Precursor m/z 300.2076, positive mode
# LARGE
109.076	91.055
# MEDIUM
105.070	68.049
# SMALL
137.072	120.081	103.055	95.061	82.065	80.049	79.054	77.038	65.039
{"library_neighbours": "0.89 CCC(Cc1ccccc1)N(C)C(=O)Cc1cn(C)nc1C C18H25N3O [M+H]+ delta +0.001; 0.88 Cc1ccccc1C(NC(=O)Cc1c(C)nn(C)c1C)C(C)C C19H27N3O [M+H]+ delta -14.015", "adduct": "[M+H]+", "neutral_mass": "299.1998", "formula": "C18H25N3O", "fragments": "109.076 C6H9N2+; 105.070 C8H9+; 95.061 C5H7N2+; 91.055 C7H7+; 65.039 C5H5+", "smiles": "Cc1nn(C)cc1CC(=O)N(C)C(c1ccccc1)C(C)C", "instrument": "Bruker timsTOF Pro 2", "collision_energy": "60 eV", "ccs": "181.4"}
